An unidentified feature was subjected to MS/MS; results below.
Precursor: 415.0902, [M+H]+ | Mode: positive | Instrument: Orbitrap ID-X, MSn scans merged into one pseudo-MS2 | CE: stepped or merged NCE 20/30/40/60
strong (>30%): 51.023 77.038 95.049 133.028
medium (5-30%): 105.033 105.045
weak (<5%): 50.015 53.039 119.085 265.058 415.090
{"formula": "C21H13F3N2O4", "groups": "ester, lactone, aniline nitrogen, benzene ring, pyridine, trifluoromethyl", "name": "Talniflumate", "smiles": "O=C1OC(OC(=O)c2cccnc2Nc2cccc(C(F)(F)F)c2)c2ccccc21"}
